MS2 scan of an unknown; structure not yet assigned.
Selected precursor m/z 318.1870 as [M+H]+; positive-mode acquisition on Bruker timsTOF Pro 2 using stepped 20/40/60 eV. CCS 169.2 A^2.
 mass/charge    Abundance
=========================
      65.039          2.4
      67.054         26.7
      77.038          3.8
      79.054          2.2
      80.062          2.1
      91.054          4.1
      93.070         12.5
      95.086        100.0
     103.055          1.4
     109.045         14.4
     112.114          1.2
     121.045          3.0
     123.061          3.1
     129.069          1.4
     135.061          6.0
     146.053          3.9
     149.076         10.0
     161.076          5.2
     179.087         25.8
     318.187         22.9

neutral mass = 317.1791
precursor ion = C19H25FNO2+
fragments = 179.087 C11H12FO+; 109.045 C7H6F+; 95.086 C7H11+; 93.070 C7H9+; 67.054 C5H7+
formula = C19H24FNO2
rdbe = 8
smiles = O=C(NC(C1CC1)C1CC1)C1(c2cccc(F)c2)CCOCC1
